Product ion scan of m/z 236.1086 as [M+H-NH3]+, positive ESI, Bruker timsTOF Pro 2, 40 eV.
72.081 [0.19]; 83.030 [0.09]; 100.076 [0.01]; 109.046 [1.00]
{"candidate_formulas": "C14H21O2P (-0.2 ppm), C13H17FN2O2 (+1.9 ppm), C8H18ClFN6 (+5.2 ppm), C12H22ClFO2 (-5.4 ppm), C8H20N4O3S (+9.0 ppm); 12 CHNOPSFCl formulas within 10 ppm", "formula": "C13H17FN2O2", "diagnostic_ions": "109.046 = fluorobenzyl", "rdbe": "6", "groups": "amide; benzene ring; aryl fluoride", "smiles": "CC(C)(CNC(=O)Cc1cccc(F)c1)C(N)=O", "name": "3-[2-(3-fluorophenyl)acetamido]-2,2-dimethylpropanamide"}
